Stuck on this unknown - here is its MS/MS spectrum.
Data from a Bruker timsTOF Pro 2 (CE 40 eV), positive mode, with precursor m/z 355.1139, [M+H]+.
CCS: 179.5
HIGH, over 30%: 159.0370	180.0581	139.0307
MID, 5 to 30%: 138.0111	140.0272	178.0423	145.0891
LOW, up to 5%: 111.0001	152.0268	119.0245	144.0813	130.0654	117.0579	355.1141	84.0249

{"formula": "C16H17ClF2N4O", "smiles": "O=C(NC1CCN(c2ccc(Cl)cc2)C1)c1ccnn1CC(F)F"}
